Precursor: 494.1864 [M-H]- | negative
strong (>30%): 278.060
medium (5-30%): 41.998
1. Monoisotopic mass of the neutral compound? 495.1940
2. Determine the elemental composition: C25H29N5O4S
3. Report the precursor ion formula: C25H28N5O4S-
4. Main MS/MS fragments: 278.060 C12H12N3O3S-, 41.998 CNO-
5. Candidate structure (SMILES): O=C(NCCCN1CCCc2ccccc21)c1nnc(-c2ccc(S(=O)(=O)N3CCCC3)cc2)o1
6. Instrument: Orbitrap ID-X
7. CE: NCE 20%
